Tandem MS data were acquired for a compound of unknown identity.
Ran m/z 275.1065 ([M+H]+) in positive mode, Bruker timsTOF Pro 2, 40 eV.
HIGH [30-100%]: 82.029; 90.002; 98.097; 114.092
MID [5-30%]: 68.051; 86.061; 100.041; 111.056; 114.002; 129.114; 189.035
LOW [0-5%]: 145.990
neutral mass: 274.0987
precursor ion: C11H19N2O4S+
formula: C11H18N2O4S
groups: sulfonamide; morpholine
smiles: CC(C)C1CN(S(=O)(=O)Cc2ccon2)CCO1
